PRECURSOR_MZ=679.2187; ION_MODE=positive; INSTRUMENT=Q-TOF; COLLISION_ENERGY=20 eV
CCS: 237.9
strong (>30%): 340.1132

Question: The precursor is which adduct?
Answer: [2M+H]+
Question: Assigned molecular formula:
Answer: C15H18FN3O3S
Question: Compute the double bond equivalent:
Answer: 8
